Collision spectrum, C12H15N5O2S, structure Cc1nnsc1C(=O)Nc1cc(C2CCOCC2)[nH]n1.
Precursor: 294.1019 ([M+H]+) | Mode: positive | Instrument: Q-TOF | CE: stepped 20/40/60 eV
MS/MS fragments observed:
m/z 98.990, intensità 148
m/z 106.065, intensità 70
m/z 122.035, intensità 252
m/z 133.076, intensità 116
m/z 136.051, intensità 73
m/z 164.082, intensità 96
m/z 176.082, intensità 239
m/z 186.103, intensità 143
m/z 194.038, intensità 68
m/z 194.093, intensità 461
m/z 204.114, intensità 189
m/z 208.054, intensità 108
m/z 208.109, intensità 70
m/z 214.098, intensità 77
m/z 236.086, intensità 231
m/z 238.102, intensità 65
m/z 248.086, intensità 285
m/z 266.096, intensità 1000
m/z 268.094, intensità 80
m/z 294.103, intensità 82
